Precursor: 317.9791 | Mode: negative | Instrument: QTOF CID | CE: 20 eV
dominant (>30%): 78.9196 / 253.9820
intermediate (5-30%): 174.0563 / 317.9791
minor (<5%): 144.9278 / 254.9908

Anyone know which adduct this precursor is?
[M-H]-
What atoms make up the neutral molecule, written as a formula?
C11H11BrFNO4
Functional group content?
carboxylic acid, amide, pyrrolidine, furan, aryl bromide
Deduced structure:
O=C(c1occc1Br)N1CCC(CF)(C(=O)O)C1
